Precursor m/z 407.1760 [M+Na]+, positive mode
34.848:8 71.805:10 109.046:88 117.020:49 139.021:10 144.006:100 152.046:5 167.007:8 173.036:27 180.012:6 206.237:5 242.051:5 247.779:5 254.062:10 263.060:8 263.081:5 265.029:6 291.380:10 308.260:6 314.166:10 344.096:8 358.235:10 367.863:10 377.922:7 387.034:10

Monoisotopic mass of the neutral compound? 384.1849. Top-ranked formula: C22H25FN2O3. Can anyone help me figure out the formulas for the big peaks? 254.062 C15H9FNO2+, 144.006 C6H3NNaO2+, 109.046 C7H6F+. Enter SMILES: O=C(NC1CCOC2(CCCC2)C1)c1cccnc1OCc1ccccc1F. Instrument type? Bruker timsTOF Pro 2. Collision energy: 60 eV. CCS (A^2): 282.2.
